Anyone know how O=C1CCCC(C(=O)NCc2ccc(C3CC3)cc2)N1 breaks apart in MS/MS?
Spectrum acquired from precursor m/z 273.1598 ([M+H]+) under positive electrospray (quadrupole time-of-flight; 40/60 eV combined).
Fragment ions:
| mz | intensity | Annotation |
| :--- | :--- | :--- |
| 131.086 | 100 | C10H11+ |
| 91.056 | 77 |  |
| 130.079 | 48 | C10H10+ |
